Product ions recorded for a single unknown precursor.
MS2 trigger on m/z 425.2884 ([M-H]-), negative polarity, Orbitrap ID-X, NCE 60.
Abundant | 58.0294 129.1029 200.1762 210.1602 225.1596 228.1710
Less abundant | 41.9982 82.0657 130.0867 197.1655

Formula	C20H38N6O4
Name	Leupeptin
Smiles	CC(=O)NC(CC(C)C)C(=O)NC(CC(C)C)C(=O)NC(C=O)CCCN=C(N)N
Reported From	Streptomyces exfoliatus, Streptomyces roseus, Streptomyces mobaraensis, among others
